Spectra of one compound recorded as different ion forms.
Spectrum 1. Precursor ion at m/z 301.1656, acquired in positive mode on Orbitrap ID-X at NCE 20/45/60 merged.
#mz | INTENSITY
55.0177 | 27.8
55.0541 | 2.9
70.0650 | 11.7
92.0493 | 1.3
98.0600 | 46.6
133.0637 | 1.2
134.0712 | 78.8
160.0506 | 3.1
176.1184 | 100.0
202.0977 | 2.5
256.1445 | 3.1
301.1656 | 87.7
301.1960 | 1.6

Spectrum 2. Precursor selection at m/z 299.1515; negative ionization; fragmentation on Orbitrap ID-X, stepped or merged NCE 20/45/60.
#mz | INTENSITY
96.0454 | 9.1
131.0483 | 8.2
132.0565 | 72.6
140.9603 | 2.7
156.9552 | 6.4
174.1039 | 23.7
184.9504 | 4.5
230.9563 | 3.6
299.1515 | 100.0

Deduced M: 300.1583 from 301.1656 as [M+H]+; 300.1588 from 299.1515 as [M-H]-.
Formula	C16H20N4O2
Fragments	from the [M-H]- precursor, 174.1039 C10H12N3-, 132.0565 C7H6N3-, 131.0483 C7H5N3-, 96.0454 C5H6NO-
Smiles	O=C(Nc1nc2ccccc2n1CCC)C1CCCC(=O)N1
